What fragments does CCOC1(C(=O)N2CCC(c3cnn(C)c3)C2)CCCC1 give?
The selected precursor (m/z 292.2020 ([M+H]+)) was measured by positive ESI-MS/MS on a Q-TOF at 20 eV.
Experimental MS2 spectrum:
strong (>30%): 246.161 [C14H20N3O+] 178.098 [C9H12N3O+]
medium (5-30%): 292.203 [C16H26N3O2+] 218.166 [C13H20N3+] 152.119 [C8H14N3+] 135.093 [C8H11N2+] 113.097 [C7H13O+]
weak (<5%): 95.050 [C6H7O+] 85.065 [C5H9O+]
CCS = 170.9
